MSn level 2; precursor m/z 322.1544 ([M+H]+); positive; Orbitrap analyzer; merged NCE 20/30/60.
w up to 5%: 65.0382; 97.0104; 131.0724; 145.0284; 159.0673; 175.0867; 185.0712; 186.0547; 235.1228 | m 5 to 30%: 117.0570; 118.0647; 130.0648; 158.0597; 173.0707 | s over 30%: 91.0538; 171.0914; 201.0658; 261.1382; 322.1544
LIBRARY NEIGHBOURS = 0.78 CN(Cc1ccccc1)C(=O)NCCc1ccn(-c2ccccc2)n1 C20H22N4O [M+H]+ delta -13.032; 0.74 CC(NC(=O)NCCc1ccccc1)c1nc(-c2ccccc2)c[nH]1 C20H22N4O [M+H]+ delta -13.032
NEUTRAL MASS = 321.1477
CANDIDATE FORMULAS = C19H19N3O2 (-1.9 ppm), C8H21F2N5O6 (+3.5 ppm), C12H19N9S (-4.0 ppm), C13H24ClN3O4 (+4.9 ppm); 18 CHNOPSFCl formulas within 5 ppm
FORMULA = C19H19N3O2
PRECURSOR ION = C19H20N3O2+
FRAGMENTS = 201.0658 C11H9N2O2+, 171.0914 C11H11N2+, 158.0597 C10H8NO+, 131.0724 C9H9N+, 130.0648 C9H8N+, 118.0647 C8H8N+, 117.0570 C8H7N+, 91.0538 C7H7+
RDBE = 12
SMILES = O(Cc1ccccc1)C(=O)NC(C)c1ncc(-c2ccccc2)[nH]1
